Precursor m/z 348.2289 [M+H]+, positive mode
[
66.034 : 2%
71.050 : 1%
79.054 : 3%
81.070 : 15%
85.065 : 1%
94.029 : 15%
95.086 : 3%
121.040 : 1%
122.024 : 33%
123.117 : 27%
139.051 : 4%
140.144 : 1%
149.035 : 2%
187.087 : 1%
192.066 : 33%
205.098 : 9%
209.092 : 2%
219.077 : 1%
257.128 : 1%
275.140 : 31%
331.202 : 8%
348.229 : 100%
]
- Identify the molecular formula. C19H29N3O3
- Mass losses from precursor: H3N (ammonia) to 331.202
- Structure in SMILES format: CC1(C)CC(NC(=O)c2ccnc(OC3CCOC3)c2)CC(C)(C)N1
- What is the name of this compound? 2-(oxolan-3-yloxy)-N-(2,2,6,6-tetramethylpiperidin-4-yl)pyridine-4-carboxamide
- Which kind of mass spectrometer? Bruker timsTOF Pro 2
- Energy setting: 20/40/60 eV combined
- CCS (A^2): 195.5
